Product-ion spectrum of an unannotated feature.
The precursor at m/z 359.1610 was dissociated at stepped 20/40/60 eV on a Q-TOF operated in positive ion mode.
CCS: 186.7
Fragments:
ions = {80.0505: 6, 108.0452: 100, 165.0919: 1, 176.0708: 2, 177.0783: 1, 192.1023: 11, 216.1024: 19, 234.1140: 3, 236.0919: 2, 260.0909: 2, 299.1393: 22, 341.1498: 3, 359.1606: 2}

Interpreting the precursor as [M+H]+ gives M = 359.1610 - 1.0073, i.e. 358.1537 Da.
Accurate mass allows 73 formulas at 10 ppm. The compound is C19H22N2O5 (+2.4 ppm, 10 rings plus double bonds).
Given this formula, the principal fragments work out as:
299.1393 C17H19N2O3+, loss of acetic acid (C2H4O2)
216.1024 C13H14NO2+, loss of C6H9NO3
192.1023 C11H14NO2+, loss of C8H9NO3
108.0452 C6H6NO+, loss of C13H17NO4
80.0505 C5H6N+, loss of C14H17NO5
Fragments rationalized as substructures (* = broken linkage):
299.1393 *C1c2cc(OC)c(OC)cc2CCN1C(=O)c1cccn1C
192.1023 *C1c2cc(OC)c(OC)cc2CCN1*
108.0452 *C(=O)c1cccn1C
80.0505 *c1cccn1C
This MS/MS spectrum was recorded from COc1cc2c(cc1OC)C(CC(=O)O)N(C(=O)c1cccn1C)CC2, which has the formula C19H22N2O5.
